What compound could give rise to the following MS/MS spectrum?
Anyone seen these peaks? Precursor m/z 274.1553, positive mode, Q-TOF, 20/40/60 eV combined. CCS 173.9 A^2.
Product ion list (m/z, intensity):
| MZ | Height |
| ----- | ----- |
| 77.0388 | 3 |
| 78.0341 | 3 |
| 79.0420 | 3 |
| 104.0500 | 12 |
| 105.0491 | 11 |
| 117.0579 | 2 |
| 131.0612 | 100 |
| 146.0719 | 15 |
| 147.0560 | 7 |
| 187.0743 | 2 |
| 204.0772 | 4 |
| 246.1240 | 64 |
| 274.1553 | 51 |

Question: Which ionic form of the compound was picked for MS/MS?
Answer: [M+H]+
Question: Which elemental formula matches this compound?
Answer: C15H19N3O2
Question: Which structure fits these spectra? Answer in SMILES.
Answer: CC(C)OCc1nc(C2(c3ccncc3)CCC2)no1
